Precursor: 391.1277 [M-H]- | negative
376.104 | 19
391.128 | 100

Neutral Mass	392.1348
Formula	C20H19F3N2O3
Smiles	COc1ccc(NC(=O)c2cccc(C(F)(F)F)c2)cc1N1CCCCC1=O
Instrument	Orbitrap ID-X
Collision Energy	NCE 20
